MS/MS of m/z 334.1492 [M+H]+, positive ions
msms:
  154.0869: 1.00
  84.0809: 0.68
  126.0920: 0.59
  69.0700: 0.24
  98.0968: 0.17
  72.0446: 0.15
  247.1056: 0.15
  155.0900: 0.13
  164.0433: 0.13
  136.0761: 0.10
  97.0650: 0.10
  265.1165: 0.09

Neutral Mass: 333.1413
Candidate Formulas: C9H24ClN5O6 (+1.2 ppm), C13H18F3N5O2 (+2.0 ppm), C13H21F2N5OS (-4.7 ppm), C11H26F2N3O2PS (-9.7 ppm); 46 CHNOPSFCl formulas within 10 ppm
Formula: C13H18F3N5O2
Smiles: CN1CCCCC(C(=O)NCC(n2cncn2)C(F)(F)F)C1=O
Name: 1-methyl-2-oxo-N-[3,3,3-trifluoro-2-(1H-1,2,4-triazol-1-yl)propyl]azepane-3-carboxamide
Instrument: Bruker timsTOF Pro 2
Collision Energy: 40 eV
Ccs: 168.8
